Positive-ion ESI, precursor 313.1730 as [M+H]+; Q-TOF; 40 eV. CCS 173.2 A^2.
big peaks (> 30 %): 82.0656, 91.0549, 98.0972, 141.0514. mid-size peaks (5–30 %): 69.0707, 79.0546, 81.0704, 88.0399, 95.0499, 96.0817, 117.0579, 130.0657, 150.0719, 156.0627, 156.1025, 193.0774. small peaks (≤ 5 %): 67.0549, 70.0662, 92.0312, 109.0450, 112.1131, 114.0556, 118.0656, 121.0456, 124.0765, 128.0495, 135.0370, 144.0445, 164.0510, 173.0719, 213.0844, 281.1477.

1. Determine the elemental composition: C16H22F2N2O2
2. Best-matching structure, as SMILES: COC1(C)CCN(C(=O)NC(c2ccccc2)C(F)F)CC1
3. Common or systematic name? N-(2,2-difluoro-1-phenylethyl)-4-methoxy-4-methylpiperidine-1-carboxamide
